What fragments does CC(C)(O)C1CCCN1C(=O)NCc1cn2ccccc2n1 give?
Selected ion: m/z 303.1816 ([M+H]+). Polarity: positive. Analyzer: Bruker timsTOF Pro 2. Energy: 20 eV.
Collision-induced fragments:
strong (>30%): 130.1232 [C7H16NO+] 174.0667 [C9H8N3O+]
medium (5-30%): 112.1126 [C7H14N+] 131.0609 [C8H7N2+] 285.1705 [C16H21N4O+] 303.1814 [C16H23N4O2+]
CCS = 173.2
